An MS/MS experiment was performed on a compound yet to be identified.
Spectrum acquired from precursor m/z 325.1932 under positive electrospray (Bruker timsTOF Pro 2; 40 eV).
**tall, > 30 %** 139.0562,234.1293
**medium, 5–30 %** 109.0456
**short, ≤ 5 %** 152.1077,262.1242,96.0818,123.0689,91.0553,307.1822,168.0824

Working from [M+H]+: M = 325.1932 - 1.0073 = 324.1859 Da.
28 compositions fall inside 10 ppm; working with C17H25FN2O3 (+3.1 ppm; RDBE 6).
With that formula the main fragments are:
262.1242 C15H17FNO2+, loss of C2H9NO
234.1293 C14H17FNO+, loss of C3H9NO2
139.0562 C8H8FO+, loss of C9H18N2O2
109.0456 C7H6F+, loss of C10H20N2O3; fluorobenzyl
96.0818 C6H10N+, loss of C11H16FNO3
Interpreted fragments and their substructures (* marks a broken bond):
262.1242 *C(=O)CC1(*)CCCN(Cc2cc(F)cc(OC)c2)C1
234.1293 *CC1(*)CCCN(Cc2cc(F)cc(OC)c2)C1
139.0562 *Cc1cc(F)cc(OC)c1
109.0456 *Cc1cc(*)cc(F)c1
The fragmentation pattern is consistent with COc1cc(F)cc(CN2CCCC(O)(CC(=O)N(C)C)C2)c1, formula C17H25FN2O3.
Heads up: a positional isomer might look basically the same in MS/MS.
